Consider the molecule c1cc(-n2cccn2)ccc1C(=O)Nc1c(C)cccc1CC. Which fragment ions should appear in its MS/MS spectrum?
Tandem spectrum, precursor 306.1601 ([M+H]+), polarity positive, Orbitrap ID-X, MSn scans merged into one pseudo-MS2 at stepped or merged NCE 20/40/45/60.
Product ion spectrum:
63.0229 141
89.0385 337 <C7H5+>
90.0337 76 <C6H4N+>
115.0541 41 <C9H7+>
116.0493 348 <C8H6N+>
117.0446 112
134.0599 107 <C8H8NO+>
135.0551 54
142.0524 136 <C9H6N2+>
143.0602 268 <C9H7N2+>
171.0552 1000 <C10H7N2O+>
306.1601 644 <C19H20N3O+>
